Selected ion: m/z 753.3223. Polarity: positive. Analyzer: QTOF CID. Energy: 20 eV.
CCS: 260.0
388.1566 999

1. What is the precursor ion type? [2M+Na]+
2. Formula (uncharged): C17H21F2N5O2
3. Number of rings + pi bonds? 9
